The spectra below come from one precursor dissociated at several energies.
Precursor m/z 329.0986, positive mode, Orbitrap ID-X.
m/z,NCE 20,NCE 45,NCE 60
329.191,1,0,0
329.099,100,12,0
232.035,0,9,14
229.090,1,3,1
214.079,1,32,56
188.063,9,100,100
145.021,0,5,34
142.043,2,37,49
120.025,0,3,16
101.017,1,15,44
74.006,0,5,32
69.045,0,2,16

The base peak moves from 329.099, C12H15F2N6OS+, at the lowest energy to 188.063, C7H8F2N3O+, at the highest.
Adduct: [M+H]+
Formula: C12H14F2N6OS
Smiles: Cc1nsc(N2CCN(c3nc(C(F)F)cc(=O)[nH]3)CC2)n1
